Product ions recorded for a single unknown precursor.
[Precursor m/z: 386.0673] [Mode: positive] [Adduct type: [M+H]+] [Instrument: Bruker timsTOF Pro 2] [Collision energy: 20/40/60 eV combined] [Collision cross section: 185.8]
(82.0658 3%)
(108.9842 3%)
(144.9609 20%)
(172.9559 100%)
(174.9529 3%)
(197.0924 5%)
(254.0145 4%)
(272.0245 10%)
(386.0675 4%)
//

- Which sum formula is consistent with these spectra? C16H17Cl2N3O4
- Which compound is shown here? 2,4-dichloro-N-{4-[3-(methoxymethyl)-1,2,4-oxadiazol-5-yl]oxan-4-yl}benzamide
- Best-matching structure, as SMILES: COCc1noc(C2(NC(=O)c3ccc(Cl)cc3Cl)CCOCC2)n1
